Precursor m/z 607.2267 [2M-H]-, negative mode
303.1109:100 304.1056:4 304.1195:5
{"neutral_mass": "304.1172", "formula": "C14H16N4O4", "instrument": "Bruker timsTOF Pro 2", "collision_energy": "20 eV", "ccs": "224.6"}
